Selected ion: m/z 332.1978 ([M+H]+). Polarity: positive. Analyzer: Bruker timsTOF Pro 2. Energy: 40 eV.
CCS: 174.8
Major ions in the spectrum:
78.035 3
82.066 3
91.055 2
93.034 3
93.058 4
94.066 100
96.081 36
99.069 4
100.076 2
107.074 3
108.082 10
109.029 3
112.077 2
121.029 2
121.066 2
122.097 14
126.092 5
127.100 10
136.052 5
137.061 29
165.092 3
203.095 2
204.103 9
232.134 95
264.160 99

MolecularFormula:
C18H25N3O3
Substructures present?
methoxy; tertiary amine; benzene ring; pyrrolidine; imidazole
Tentative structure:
CCOc1ccccc1OCCN1CC(OC)CC1c1ncc[nH]1
